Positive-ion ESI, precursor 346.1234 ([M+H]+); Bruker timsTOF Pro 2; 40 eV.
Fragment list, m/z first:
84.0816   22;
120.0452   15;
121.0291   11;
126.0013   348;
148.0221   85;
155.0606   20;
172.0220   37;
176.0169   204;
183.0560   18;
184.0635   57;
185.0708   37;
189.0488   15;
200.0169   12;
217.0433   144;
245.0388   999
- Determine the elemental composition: C17H19N3O3S
- Structure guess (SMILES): Cc1nscc1C(=O)Nc1cccc(C(=O)N2CCCC(O)C2)c1
